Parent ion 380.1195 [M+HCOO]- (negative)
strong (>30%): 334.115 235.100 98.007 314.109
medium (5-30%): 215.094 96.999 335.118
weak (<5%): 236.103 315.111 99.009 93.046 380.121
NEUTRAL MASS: 335.1216
CANDIDATE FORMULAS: C11H23F2NO6S (-0.4 ppm), C15H18FN5OS (-0.9 ppm), C15H24ClFNO2P (-1.3 ppm), C15H23F2NOS2 (+7.1 ppm); 59 CHNOPSFCl formulas within 10 ppm
FORMULA: C15H18FN5OS
FRAGMENTS: 334.115 C15H17FN5OS-, 235.100 C11H12FN4O-, 215.094 C11H11N4O-, 98.007 C4H4NS-, 96.999 C4H3NS-
NEUTRAL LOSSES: CH2O2 (formic acid from the adduct) to 334.115
SMILES: O=C(NCC1CC(F)CN1Cc1cncnc1)Nc1ccsc1
INSTRUMENT: Bruker timsTOF Pro 2
COLLISION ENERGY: stepped 20/40/60 eV
CCS: 189.6
